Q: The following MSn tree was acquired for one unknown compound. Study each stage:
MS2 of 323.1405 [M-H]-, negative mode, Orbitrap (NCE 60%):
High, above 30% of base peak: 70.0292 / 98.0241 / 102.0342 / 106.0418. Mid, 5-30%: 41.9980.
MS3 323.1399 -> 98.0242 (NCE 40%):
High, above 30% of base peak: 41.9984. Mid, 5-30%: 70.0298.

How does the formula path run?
C19H19N2O3- -(C15H15NO)-> C4H4NO2-
Question: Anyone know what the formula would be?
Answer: C19H20N2O3
Question: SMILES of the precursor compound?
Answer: COc1ccc(CC(C)(O)CNC(=O)c2cccc(C#N)c2)cc1
